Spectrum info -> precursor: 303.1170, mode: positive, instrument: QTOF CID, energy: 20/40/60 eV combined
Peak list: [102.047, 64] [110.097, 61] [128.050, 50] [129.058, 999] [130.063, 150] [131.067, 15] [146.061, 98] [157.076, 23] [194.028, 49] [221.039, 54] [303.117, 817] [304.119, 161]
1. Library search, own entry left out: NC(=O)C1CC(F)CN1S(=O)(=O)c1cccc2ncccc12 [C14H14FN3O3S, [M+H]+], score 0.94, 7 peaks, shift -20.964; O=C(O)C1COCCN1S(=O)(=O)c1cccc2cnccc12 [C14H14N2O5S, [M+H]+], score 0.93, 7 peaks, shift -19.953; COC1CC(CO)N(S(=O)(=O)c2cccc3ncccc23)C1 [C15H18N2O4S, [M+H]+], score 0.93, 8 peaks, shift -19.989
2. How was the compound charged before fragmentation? [M+H]+
3. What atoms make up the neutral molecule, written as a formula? C16H18N2O2S
4. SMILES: O=S(=O)(c1ccc2ncccc2c1)N1CC2(CCCC2)C1
